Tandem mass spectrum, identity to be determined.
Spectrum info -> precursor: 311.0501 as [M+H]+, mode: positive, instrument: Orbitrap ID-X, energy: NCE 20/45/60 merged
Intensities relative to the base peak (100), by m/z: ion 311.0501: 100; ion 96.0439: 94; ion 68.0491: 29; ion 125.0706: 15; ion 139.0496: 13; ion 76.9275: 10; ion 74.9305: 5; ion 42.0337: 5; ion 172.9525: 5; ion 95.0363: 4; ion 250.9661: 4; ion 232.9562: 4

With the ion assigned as [M+H]+, the free molecule has mass 311.0501 - 1.0073 = 310.0428.
Allowing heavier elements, C12H15BrN4O fits at -0.3 ppm (RDBE 7).
Product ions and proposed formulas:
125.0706 C6H9N2O+, loss of C6H7BrN2
96.0439 C5H6NO+, loss of C7H10BrN3
68.0491 C4H6N+, loss of C8H10BrN3O
42.0337 C2H4N+, loss of C10H12BrN3O
Identified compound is 5-({3-[(4-bromo-1H-pyrazol-1-yl)methyl]azetidin-1-yl}methyl)-3-methyl-1,2-oxazole; C12H15BrN4O; Cc1cc(CN2CC(Cn3cc(Br)cn3)C2)on1
